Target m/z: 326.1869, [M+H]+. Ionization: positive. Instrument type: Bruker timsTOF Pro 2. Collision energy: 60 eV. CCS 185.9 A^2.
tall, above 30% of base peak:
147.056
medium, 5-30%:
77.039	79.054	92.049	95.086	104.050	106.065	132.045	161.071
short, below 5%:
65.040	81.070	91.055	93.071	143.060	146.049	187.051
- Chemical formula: C19H23N3O2
- Resolved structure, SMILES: C1(CCNC(=O)Cn2ncc(=O)c3ccccc32)CC2CCC1C2
